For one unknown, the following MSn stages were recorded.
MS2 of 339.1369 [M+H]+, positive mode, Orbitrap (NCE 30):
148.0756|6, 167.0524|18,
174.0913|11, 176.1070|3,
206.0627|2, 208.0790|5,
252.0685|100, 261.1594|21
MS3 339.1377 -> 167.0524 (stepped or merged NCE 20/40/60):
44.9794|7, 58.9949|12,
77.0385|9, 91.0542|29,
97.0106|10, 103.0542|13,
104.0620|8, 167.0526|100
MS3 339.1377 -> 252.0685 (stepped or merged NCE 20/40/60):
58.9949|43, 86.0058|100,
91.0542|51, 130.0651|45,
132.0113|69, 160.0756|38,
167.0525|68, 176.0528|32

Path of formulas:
C16H23N2O4S+ -(C7H12N2O3)-> C9H11OS+
C16H23N2O4S+ -(C4H9NO)-> C12H14NO3S+
{"formula": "C16H22N2O4S", "smiles": "COc1ccc(C2NC(C(=O)O)CS2)cc1CN1CCOCC1"}
